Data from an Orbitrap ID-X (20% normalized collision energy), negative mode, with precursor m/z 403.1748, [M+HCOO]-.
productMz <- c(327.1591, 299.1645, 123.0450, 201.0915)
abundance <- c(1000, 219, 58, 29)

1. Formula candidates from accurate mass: C14H31O8P (+2.6 ppm), C15H19FN10 (-3.4 ppm), C21H26O5 (-4.0 ppm); 30 CHNOPSFCl formulas within 5 ppm
2. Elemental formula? C21H26O5
3. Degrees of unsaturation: 9
4. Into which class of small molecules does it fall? Lipids and lipid-like molecules > Steroids and steroid derivatives > Hydroxysteroids
5. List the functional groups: ketone, alcohol, steroid-type tetracycle
6. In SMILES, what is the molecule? CC12C=CC(=O)C=C1CCC1C2C(=O)CC2(C)C1CCC2(O)C(=O)CO
7. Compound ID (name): prednisone
